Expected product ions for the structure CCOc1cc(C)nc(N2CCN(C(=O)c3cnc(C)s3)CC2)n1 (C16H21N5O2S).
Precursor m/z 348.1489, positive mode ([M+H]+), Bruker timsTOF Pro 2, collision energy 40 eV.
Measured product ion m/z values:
strong (>30%): 98.0064 [C4H4NS+] 126.0015 [C5H4NOS+]
medium (5-30%): 152.0829 [C7H10N3O+] 169.0436 [C7H9N2OS+]
weak (<5%): 150.0670 [C7H8N3O+] 193.1085 [C9H13N4O+] 195.0602 [C9H11N2OS+] 320.1184 [C14H18N5O2S+] 348.1503 [C16H22N5O2S+]
CCS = 176.9
